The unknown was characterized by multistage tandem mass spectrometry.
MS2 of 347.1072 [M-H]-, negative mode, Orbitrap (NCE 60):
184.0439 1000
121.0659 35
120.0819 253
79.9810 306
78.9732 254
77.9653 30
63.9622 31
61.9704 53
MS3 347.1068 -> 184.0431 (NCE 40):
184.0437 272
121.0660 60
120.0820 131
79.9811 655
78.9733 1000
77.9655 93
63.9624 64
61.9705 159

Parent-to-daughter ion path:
C17H19N2O4S- -(C9H9NO2)-> C8H10NO2S-
Q: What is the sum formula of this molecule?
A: C17H20N2O4S
Q: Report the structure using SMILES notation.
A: Cc1ccc(C)c(S(=O)(=O)NCC(Cc2ccccn2)C(=O)O)c1
